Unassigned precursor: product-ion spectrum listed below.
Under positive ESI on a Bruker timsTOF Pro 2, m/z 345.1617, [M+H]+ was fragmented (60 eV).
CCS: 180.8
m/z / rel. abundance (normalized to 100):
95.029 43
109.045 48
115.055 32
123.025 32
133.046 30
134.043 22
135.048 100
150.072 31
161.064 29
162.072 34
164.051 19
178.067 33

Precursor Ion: C19H22FN2O3+
Formula: C19H21FN2O3
Smiles: C1COCCN1c1ccc(F)cc1C(=O)NCCOc1ccccc1
Name: 5-fluoro-2-(morpholin-4-yl)-N-(2-phenoxyethyl)benzamide
